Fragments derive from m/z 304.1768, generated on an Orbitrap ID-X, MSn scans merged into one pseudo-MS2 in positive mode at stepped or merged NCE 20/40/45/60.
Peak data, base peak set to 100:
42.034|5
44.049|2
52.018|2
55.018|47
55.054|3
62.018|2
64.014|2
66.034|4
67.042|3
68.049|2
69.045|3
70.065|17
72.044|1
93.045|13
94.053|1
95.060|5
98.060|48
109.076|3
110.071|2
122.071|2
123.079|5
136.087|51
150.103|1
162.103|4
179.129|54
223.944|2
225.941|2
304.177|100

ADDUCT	[M+H]+
FORMULA	C15H21N5O2
PRECURSOR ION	C15H22N5O2+
FRAGMENTS	179.129 C9H15N4+; 136.087 C7H10N3+; 98.060 C5H8NO+; 95.060 C5H7N2+; 93.045 C5H5N2+; 70.065 C4H8N+; 55.018 C3H3O+; 42.034 C2H4N+
SMILES	Cc1nccc(N2CCN(C(=O)C3CCCC(=O)N3)CC2)n1
